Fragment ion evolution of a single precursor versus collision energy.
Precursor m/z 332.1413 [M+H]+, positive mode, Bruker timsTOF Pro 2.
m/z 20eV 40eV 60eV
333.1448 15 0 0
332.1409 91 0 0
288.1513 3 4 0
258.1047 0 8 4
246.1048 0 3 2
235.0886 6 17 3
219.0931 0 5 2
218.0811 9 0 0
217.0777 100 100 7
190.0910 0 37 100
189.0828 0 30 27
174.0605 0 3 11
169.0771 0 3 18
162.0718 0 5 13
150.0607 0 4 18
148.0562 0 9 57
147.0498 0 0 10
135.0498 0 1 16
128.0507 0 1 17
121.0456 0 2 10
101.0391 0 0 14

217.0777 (C12H10FN2O+) is most intense at low collision energy but is overtaken by 190.0910 (C11H11FN2+) at high collision energy.
Question: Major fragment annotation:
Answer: 217.0777 C12H10FN2O+, 190.0910 C11H11FN2+, 189.0828 C11H10FN2+, 174.0605 C10H7FN2+, 162.0718 C10H9FN+, 148.0562 C9H7FN+
Question: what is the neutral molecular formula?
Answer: C17H18FN3O3
Question: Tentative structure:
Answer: Cc1cc(C)n(-c2ccc(C(=O)N(CC(=O)O)C3CC3)cc2F)n1
